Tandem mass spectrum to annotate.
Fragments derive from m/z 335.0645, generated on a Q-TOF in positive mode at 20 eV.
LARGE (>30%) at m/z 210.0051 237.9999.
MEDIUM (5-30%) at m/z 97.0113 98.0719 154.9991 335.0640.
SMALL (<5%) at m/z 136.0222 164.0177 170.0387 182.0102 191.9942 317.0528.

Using [M+H]+, the arithmetic 335.0645 - 1.0073 gives 334.0572 Da for M.
Elemental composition C14H14N4O2S2 (+4.2 ppm, RDBE 10), picked from 108 formulas within 10 ppm.
Interpretation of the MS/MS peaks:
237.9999 C10H8NO2S2+, loss of C4H7N3
210.0051 C9H8NOS2+, loss of C5H7N3O
136.0222 C7H6NS+, loss of C7H9N3O2S
98.0719 C4H8N3+, loss of C10H7NO2S2
Which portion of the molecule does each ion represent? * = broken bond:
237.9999 *C(=O)CSCc1cc(-c2cccs2)on1
210.0051 *CSCc1cc(-c2cccs2)on1
98.0719 *Nc1cc(C)n[nH]1
Hence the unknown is Cc1cc(NC(=O)CSCc2cc(-c3cccs3)on2)[nH]n1, corresponding to C14H14N4O2S2.
